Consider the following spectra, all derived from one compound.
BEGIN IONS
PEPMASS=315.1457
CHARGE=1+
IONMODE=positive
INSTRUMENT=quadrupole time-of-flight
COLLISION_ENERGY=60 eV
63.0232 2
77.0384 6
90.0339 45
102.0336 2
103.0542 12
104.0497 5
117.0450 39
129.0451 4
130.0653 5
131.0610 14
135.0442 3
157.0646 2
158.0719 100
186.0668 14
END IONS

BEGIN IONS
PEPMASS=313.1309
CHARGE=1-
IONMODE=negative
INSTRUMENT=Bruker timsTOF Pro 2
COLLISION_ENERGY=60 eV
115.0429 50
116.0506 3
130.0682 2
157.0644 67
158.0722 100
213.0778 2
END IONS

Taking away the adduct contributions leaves 314.1384 from 315.1457 as [M+H]+; 314.1382 from 313.1309 as [M-H]-.
1. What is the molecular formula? C16H18N4O3
2. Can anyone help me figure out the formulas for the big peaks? from the [M+H]+ precursor, 186.0668 C10H8N3O+, 158.0719 C9H8N3+, 104.0497 C7H6N+, 90.0339 C6H4N+, 77.0384 C6H5+
3. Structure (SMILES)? c1(-c2nnc(C)[nH]2)ccc(C(=O)N2CCCC(C(=O)O)C2)cc1
4. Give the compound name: 1-[4-(5-methyl-4H-1,2,4-triazol-3-yl)benzoyl]piperidine-3-carboxylic acid
